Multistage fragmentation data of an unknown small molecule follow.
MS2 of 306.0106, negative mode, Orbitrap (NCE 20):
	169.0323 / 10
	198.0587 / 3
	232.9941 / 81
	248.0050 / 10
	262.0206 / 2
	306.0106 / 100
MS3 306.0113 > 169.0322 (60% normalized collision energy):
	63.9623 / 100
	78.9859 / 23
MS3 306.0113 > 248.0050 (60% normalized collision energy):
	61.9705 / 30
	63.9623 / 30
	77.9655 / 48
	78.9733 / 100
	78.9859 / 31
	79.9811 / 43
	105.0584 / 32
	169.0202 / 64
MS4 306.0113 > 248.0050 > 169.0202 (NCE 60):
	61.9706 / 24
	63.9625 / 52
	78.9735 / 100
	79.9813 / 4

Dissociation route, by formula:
C10H12NO6S2- -(C2H3NO4S)-> C8H9O2S-
C10H12NO6S2- -(C2H2O2)-> C8H10NO4S2- -(CH3O2S)-> C7H7NO2S-
Q: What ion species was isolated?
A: [M-H]-
Q: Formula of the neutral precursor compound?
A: C10H13NO6S2
Q: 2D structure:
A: Cc1ccc(S(C)(=O)=O)cc1S(=O)(=O)NCC(=O)O
